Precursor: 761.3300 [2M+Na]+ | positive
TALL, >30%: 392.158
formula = C20H23N3O4
precursor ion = C40H46N6NaO8+
instrument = Bruker timsTOF Pro 2
collision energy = 40 eV
ccs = 262.8
